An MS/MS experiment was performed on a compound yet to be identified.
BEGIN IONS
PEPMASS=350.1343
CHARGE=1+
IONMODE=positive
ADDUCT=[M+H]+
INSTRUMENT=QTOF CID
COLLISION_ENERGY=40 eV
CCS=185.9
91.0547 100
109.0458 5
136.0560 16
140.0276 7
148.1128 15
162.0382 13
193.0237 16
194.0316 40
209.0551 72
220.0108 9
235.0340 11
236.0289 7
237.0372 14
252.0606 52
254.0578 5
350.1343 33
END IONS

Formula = C17H20FN3O2S
Groups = amide, alcohol, thioether, benzene ring, imidazole, aryl fluoride
Smiles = CSc1ncc(C(=O)NC2CCC(O)CC2)n1-c1ccc(F)cc1
Name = 1-(4-fluorophenyl)-N-(4-hydroxycyclohexyl)-2-(methylsulfanyl)-1H-imidazole-5-carboxamide
